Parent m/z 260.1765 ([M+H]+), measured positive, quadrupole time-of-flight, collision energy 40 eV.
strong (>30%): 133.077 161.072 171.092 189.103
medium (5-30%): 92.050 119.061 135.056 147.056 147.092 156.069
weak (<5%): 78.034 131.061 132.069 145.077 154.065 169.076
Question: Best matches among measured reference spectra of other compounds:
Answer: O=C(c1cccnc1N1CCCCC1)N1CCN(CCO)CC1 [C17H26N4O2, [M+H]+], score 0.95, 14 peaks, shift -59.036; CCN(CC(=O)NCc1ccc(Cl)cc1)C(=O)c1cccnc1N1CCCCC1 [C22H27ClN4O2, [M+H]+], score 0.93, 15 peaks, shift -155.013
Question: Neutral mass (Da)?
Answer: 259.1685
Question: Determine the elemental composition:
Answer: C15H21N3O
Question: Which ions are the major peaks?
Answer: 189.103 C11H13N2O+, 171.092 C11H11N2+, 161.072 C9H9N2O+, 156.069 C10H8N2+, 147.092 C9H11N2+, 147.056 C8H7N2O+, 135.056 C7H7N2O+, 133.077 C8H9N2+
Question: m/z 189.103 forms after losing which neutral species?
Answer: C4H9N
Question: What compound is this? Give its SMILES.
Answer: CC1CN(C(=O)c2cccnc2N2CCCCC2)C1
